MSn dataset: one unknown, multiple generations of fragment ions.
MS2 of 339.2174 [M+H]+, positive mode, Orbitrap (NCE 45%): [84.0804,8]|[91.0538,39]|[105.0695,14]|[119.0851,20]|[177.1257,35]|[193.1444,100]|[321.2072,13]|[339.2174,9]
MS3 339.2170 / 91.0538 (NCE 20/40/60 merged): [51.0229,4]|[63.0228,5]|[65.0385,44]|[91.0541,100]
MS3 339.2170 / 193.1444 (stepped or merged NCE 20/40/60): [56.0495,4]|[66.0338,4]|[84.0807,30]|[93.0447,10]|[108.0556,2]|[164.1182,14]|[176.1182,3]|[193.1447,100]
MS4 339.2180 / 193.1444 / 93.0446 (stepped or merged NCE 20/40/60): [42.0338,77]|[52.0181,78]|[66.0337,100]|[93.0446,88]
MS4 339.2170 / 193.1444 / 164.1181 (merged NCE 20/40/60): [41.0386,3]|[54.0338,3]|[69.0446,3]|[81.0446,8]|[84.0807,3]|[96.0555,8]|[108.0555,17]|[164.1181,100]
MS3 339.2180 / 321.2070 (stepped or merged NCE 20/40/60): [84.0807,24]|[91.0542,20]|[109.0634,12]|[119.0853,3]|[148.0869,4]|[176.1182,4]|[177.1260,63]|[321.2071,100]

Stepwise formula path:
C20H27N4O+, minus C13H20N4O gives C7H7+
C20H27N4O+, minus C10H10O gives C10H17N4+, minus C5H12N2 gives C5H5N2+
C20H27N4O+, minus C10H10O gives C10H17N4+, minus CH3N gives C9H14N3+
C20H27N4O+, minus H2O gives C20H25N4+
What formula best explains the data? C20H26N4O. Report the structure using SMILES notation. CCC(C(=O)NCc1nccc(N2CCCCC2)n1)c1ccccc1.
